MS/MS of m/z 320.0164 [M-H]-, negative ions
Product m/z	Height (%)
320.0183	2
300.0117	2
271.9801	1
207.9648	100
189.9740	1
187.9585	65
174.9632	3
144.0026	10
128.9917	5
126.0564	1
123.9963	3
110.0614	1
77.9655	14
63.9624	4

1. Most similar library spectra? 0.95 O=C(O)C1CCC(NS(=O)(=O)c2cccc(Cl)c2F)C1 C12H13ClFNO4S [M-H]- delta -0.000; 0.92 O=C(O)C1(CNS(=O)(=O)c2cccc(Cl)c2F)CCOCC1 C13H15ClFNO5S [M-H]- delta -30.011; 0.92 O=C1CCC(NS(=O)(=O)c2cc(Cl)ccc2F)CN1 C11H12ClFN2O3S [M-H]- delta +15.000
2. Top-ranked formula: C12H13ClFNO4S
3. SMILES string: c1(F)cc(Cl)ccc1S(=O)(=O)NC1CCC(C(=O)O)C1
4. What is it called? rac-(1R,3S)-3-(4-chloro-2-fluorobenzenesulfonamido)cyclopentane-1-carboxylic acid
5. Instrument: Orbitrap ID-X
6. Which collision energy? NCE 45
